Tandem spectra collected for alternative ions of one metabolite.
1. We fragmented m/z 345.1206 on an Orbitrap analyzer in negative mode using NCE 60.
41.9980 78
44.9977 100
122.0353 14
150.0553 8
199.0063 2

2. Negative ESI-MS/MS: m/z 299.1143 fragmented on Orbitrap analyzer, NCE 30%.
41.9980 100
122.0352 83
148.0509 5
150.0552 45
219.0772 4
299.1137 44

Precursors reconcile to 300.1224 from 345.1206 as [M+HCOO]-, 300.1216 from 299.1143 as [M-H]-.
Elemental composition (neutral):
C15H16N4O3
Determine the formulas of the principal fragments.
from the [M+HCOO]- precursor, 41.9980 CNO-
Annotation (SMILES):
COc1cccc(C(=O)NCCNC(=O)c2cnccn2)c1
